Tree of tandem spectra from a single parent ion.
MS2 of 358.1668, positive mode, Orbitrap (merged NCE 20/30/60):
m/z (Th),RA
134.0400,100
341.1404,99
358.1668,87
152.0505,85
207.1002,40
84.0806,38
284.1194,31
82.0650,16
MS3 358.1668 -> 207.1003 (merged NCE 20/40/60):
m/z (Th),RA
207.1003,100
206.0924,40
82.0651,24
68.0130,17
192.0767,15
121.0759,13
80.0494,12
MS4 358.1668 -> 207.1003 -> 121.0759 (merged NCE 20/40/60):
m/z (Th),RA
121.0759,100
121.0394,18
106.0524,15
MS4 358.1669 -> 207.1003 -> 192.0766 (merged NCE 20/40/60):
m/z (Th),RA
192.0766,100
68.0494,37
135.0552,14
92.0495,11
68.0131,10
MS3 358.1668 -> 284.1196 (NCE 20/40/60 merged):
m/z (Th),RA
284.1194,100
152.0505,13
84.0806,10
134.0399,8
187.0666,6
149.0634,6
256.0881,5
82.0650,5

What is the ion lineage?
C18H21FN5O2+ -(C8H8FN2)-> C10H13N3O2+ -(CH3)-> C9H10N3O2+
C18H21FN5O2+ -(C2H6N2O)-> C16H15FN3O+
Ion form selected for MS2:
[M+H]+
Composition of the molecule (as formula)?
C18H20FN5O2
Putative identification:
Trelagliptin
Identify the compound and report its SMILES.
c1(F)ccc(C#N)c(Cn2c(N3CCCC(N)C3)cc(=O)n(C)c2=O)c1
